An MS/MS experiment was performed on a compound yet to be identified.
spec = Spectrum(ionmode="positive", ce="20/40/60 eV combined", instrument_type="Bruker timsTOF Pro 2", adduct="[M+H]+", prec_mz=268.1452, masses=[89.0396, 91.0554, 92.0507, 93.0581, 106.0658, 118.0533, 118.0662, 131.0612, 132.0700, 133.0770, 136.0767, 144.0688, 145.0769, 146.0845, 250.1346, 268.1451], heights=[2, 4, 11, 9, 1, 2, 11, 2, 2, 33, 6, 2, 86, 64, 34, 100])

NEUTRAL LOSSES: H2O (water) to 250.1346
FORMULA: C16H17N3O
SMILES: Cc1ccn2c(CNc3cccc(CO)c3)cnc2c1
NAME: {3-[({7-methylimidazo[1,2-a]pyridin-3-yl}methyl)amino]phenyl}methanol
